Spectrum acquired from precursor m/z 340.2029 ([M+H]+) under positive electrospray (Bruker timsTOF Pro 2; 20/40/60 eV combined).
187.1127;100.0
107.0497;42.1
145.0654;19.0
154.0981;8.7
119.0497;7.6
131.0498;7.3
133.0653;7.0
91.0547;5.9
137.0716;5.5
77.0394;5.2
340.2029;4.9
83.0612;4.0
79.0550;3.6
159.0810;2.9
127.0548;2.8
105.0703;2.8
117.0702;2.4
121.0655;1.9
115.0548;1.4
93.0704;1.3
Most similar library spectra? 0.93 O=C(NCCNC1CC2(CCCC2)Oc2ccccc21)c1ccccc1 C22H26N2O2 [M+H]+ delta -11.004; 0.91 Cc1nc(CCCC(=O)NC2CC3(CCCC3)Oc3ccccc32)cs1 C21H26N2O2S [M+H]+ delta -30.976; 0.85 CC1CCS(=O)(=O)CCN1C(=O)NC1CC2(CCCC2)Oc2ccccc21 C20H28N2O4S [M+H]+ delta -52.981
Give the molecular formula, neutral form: C20H25N3O2
Formula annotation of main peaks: 187.1127 C13H15O+; 154.0981 C7H12N3O+; 145.0654 C10H9O+; 119.0497 C8H7O+; 107.0497 C7H7O+
Moieties: amide; benzene ring; pyrazole
Translate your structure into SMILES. Cc1cnn(CCC(=O)NC2CC3(CCCC3)Oc3ccccc32)c1
